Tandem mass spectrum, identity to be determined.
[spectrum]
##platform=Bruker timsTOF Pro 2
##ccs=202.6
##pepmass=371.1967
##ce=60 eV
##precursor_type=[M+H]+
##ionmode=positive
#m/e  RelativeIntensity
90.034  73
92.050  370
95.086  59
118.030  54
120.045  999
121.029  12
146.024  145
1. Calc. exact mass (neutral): 370.1893
2. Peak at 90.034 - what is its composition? C6H4N+
3. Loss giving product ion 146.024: C13H23NO2
4. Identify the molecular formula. C21H26N2O4
5. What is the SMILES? O=C(CC1=CCCCC1)Nc1ccc(C(=O)N2CCC(C(=O)O)CC2)cc1
